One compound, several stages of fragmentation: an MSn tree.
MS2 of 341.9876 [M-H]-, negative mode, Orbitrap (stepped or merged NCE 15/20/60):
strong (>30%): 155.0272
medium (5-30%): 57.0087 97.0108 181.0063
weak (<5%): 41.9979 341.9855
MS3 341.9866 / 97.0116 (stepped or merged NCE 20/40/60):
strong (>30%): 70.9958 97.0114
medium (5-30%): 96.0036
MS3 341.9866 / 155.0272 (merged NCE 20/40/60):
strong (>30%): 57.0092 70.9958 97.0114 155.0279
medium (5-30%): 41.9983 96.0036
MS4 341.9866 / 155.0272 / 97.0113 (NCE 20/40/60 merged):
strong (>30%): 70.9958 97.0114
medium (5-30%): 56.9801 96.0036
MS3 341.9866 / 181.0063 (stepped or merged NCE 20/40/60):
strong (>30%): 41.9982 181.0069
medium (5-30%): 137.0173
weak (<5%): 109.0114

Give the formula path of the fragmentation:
C13H10Cl2N3O2S-, minus C8H5Cl2N3O2 gives C5H5S-
- So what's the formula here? C13H11Cl2N3O2S
- Can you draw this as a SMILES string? Cc1ccsc1C(=O)NNC(=O)Nc1ccc(Cl)c(Cl)c1
